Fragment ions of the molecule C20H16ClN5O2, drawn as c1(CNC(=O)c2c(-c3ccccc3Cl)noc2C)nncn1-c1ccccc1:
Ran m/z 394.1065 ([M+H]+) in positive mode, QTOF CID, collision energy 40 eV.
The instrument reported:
(131.061 : 4) (146.073 : 5) (150.011 : 8) (158.072 : 6) (175.099 : 5) (178.006 : 100)
CCS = 187.1
